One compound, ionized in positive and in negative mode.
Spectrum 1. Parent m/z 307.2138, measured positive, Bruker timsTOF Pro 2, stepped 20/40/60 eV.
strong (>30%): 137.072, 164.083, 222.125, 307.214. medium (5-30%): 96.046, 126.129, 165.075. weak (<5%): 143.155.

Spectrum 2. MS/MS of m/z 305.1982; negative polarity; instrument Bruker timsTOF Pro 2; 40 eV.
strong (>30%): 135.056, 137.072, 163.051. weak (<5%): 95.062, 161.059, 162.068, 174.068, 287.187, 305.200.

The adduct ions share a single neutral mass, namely 306.2065 from 307.2138 as [M+H]+, 306.2055 from 305.1982 as [M-H]-.
formula: C16H26N4O2
fragments: from the [M-H]- precursor, 287.187 C16H23N4O-; 163.051 C8H7N2O2-; 162.068 C8H8N3O-; 137.072 C7H9N2O-; 135.056 C7H7N2O-
name: 2-(2,4-dimethyl-6-oxo-1,6-dihydropyrimidin-5-yl)-N-[1-(piperidin-1-yl)propan-2-yl]acetamide
smiles: N1(CC(C)NC(=O)Cc2c(C)nc(C)[nH]c2=O)CCCCC1
